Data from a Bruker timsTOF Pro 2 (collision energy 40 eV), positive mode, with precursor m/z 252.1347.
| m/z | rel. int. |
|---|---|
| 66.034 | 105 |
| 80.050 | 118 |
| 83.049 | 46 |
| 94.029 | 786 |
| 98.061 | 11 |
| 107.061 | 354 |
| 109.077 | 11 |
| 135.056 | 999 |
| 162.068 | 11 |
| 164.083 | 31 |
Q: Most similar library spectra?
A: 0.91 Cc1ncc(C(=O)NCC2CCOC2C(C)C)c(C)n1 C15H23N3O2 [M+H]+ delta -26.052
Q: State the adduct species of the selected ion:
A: [M+H]+
Q: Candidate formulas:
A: C12H17N3O3 (+1.7 ppm), C9H18FN3O4 (-2.8 ppm), C10H14FN7 (-8.2 ppm), C12H20ClF2N (+8.7 ppm); 9 CHNOPSFCl formulas within 10 ppm
Q: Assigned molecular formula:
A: C12H17N3O3
Q: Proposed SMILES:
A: Cc1ncc(C(=O)NCC2(O)CCOC2)c(C)n1
